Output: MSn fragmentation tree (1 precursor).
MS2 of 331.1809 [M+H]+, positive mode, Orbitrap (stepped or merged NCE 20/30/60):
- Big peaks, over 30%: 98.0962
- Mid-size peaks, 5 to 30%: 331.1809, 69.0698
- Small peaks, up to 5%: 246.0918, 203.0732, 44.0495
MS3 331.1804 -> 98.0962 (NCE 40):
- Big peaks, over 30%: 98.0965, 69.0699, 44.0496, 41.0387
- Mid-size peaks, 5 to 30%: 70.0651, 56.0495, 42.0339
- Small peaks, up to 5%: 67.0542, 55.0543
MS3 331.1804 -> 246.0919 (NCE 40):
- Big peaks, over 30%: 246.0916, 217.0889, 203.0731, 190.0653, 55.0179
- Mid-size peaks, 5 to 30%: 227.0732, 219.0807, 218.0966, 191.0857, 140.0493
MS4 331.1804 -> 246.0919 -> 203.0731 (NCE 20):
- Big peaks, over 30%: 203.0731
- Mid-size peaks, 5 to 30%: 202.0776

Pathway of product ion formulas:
C22H23N2O+ -(C16H11NO)-> C6H12N+
C22H23N2O+ -(C5H11N)-> C17H12NO+ -(C2H3O)-> C15H9N+
Based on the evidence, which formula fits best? C22H22N2O
Annotation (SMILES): CC1CCCN1CCc1cc2cc(-c3ccc(C#N)cc3)ccc2o1
